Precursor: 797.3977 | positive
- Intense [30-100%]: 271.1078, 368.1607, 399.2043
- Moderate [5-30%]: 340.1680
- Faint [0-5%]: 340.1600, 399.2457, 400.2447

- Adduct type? [2M+H]+
- Suggest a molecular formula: C21H26N4O4
- Major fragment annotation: 368.1607 C20H22N3O4+, 271.1078 C15H15N2O3+
- Proposed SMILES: CNC(=O)C1CCCN1C(=O)c1ccc(-n2nc(C)c(CCC(=O)O)c2C)cc1
- Instrument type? Bruker timsTOF Pro 2
- Which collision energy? 40 eV
- Collision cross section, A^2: 273.9
